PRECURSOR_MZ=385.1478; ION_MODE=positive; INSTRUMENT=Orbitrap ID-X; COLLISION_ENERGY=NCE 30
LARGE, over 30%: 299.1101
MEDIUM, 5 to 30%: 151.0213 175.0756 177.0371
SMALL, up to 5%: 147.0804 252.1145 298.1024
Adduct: [M+H]+
Candidate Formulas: C15H24N6O2S2 (+0.8 ppm), C22H24O4S (+2.6 ppm), C16H26F2O6S (-3.4 ppm); 63 CHNOPSFCl formulas within 5 ppm
Formula: C22H24O4S
Groups: carboxylic acid, ketone, thioether, benzene ring
Smiles: CSc1ccc(C(=O)C=Cc2cc(C)c(OC(C)(C)C(=O)O)c(C)c2)cc1
Name: Elafibranor
